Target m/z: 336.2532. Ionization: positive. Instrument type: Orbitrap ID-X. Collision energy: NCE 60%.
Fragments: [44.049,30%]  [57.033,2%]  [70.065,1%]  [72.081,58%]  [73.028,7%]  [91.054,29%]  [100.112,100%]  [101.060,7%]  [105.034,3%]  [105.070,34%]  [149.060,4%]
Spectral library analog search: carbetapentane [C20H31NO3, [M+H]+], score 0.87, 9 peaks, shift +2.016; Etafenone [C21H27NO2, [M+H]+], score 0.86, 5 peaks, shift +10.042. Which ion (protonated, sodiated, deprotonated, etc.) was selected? [M+H]+. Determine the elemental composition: C20H33NO3. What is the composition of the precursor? C20H34NO3+. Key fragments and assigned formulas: 100.112 C6H14N+; 72.081 C4H10N+; 44.049 C2H6N+. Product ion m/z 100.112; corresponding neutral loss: C14H20O3. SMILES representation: CCN(CC)CCOCCOC(=O)C(CC)(CC)c1ccccc1. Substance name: Oxeladin.
